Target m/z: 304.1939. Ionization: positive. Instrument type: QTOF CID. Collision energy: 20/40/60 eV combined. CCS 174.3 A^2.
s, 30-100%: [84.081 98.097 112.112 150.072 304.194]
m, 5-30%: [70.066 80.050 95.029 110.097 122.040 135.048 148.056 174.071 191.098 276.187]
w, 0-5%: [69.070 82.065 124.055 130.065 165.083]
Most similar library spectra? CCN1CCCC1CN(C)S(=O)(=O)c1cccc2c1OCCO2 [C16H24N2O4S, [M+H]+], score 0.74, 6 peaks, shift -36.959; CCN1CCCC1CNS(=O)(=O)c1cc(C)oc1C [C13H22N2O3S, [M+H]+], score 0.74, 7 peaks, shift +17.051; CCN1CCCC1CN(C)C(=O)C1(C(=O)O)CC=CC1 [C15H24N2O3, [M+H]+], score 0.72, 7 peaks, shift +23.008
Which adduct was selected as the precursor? [M+H]+
Exact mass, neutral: 303.1859
Formulas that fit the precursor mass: C16H22FN5 (+2.3 ppm), C10H24F3N5O2 (-5.2 ppm), C15H26FNO4 (+6.7 ppm), C13H26FN5S (-8.8 ppm); 8 CHNOPSFCl formulas within 10 ppm
Molecular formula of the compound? C16H22FN5
Identify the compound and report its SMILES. CC1CC(NCc2cn(-c3ccc(F)cc3)nn2)CCN1C
